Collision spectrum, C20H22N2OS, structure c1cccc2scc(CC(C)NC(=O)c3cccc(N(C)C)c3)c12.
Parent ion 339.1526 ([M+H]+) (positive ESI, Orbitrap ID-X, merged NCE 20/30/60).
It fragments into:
strong (>30%): 148.0754 339.1523
medium (5-30%): 120.0804 175.0575 134.0597 147.0260 138.0910 165.1021 174.0496 191.1178 122.0961
weak (<5%): 142.0774 173.0418 79.0538 124.0753 121.0881
